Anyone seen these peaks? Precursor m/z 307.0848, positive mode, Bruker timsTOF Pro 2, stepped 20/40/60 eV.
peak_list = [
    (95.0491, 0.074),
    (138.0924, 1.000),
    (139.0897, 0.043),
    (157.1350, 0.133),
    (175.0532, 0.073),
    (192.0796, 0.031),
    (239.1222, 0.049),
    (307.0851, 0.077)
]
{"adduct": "[M+H-H2O]+", "formula": "C15H17ClN2O4", "groups": "amide, alcohol, benzene ring, aryl chloride", "smiles": "O=C(CCn1c(=O)oc2cc(Cl)ccc21)N(CCO)C1CC1"}
